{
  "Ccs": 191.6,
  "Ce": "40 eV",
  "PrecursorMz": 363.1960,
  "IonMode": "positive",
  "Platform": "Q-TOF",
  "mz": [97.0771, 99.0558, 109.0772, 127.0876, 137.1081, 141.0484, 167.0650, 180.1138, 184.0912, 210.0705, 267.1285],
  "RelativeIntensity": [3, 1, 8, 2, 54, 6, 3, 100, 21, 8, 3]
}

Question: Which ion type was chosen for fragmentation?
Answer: [M+H]+
Question: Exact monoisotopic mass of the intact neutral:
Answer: 362.1889
Question: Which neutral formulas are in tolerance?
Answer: C17H26N6OS (-0.4 ppm), C17H32ClN2O2P (-0.7 ppm), C15H31N4O2PS (-5.0 ppm), C9H22F4N10O (-7.4 ppm), C16H27FN2O6 (+9.4 ppm); 51 CHNOPSFCl formulas within 10 ppm
Question: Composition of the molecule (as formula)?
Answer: C17H26N6OS
Question: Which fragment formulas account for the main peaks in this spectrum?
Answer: 210.0705 C9H12N3OS+, 184.0912 C8H14N3S+, 180.1138 C9H14N3O+, 141.0484 C6H9N2S+, 137.1081 C8H13N2+, 109.0772 C6H9N2+, 97.0771 C5H9N2+
Question: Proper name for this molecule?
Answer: N-[3-(3,5-dimethyl-1H-pyrazol-1-yl)propyl]-4-(4-methyl-1,3-thiazol-2-yl)piperazine-1-carboxamide
Question: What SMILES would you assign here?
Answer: Cc1csc(N2CCN(C(=O)NCCCn3nc(C)cc3C)CC2)n1
